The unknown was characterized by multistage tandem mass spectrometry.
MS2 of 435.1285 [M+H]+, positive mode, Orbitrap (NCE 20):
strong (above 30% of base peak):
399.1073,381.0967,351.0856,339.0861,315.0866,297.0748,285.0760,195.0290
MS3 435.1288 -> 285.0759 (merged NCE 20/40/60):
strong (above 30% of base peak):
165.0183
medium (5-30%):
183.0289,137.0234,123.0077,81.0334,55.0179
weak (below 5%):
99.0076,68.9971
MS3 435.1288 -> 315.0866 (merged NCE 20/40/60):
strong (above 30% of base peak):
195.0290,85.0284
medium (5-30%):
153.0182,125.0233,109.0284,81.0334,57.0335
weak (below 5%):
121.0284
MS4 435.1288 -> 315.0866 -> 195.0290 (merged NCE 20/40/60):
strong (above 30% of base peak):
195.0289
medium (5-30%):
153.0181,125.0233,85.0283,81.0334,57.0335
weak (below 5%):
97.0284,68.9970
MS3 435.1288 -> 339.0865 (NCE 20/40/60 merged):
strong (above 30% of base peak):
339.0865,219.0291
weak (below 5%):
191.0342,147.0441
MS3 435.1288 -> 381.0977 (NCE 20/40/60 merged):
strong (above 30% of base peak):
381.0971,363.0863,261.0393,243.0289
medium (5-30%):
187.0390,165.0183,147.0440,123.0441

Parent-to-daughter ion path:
C21H23O10+ -(C5H10O5)-> C16H13O5+
C21H23O10+ -(C4H8O4)-> C17H15O6+ -(C8H8O)-> C9H7O5+
C21H23O10+ -(C2H8O4)-> C19H15O6+
C21H23O10+ -(H6O3)-> C21H17O7+
formula	C21H22O10
class	Phenylpropanoids and polyketides > Flavonoids > Flavonoid glycosides
smiles	O=C1CC(c2ccc(O)cc2)Oc2cc(O)c(C3OC(CO)C(O)C(O)C3O)c(O)c21
name	Naringenin-6-C-glucoside
